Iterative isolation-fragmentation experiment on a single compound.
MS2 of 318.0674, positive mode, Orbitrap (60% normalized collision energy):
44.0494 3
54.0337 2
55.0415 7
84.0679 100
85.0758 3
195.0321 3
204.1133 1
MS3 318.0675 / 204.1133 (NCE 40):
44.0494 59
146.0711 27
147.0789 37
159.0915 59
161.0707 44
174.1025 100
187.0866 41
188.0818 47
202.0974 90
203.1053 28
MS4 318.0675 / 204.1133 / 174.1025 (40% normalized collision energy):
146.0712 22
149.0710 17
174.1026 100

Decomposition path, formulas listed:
C12H17ClN3O3S+, minus CH3ClO2S gives C11H14N3O+, minus CH2O gives C10H12N3+
Adduct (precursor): [M+H]+. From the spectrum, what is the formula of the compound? C12H16ClN3O3S. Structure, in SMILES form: Cc1c(OCC2=NCCN2)ccc(Cl)c1NS(C)(=O)=O. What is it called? Dabuzalgron.
